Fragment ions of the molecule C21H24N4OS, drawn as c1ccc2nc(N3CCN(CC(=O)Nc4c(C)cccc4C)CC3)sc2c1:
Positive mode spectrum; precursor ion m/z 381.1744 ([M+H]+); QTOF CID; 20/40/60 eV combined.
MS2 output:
peak;Peak m/z;I
1;381.1745;100
2;177.0490;51
3;232.0910;49
4;151.0335;15
5;203.0644;11
6;82.0656;10
7;150.0382;7
8;136.0224;5
9;189.0488;5
10;80.0501;4
11;109.0112;4
12;163.0340;3
CCS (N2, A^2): 197.1
